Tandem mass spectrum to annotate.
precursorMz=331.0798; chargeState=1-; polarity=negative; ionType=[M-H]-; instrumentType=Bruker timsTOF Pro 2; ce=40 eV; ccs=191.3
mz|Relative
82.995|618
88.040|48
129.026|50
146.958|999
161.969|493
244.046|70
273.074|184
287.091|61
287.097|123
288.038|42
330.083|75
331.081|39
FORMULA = C13H20N2O4S2
SMILES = CN(CC(=O)O)C1CCCN(S(=O)(=O)c2cccs2)CC1
